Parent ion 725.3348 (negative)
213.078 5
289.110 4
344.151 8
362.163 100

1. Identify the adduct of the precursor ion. [2M-H]-
2. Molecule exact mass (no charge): 363.1695
3. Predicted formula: C20H21N5O2
4. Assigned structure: CCc1n[nH]c(-c2ccccc2NC(=O)c2ccc(CNC(C)=O)cc2)n1
5. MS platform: Bruker timsTOF Pro 2
6. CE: 60 eV
7. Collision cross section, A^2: 257.2
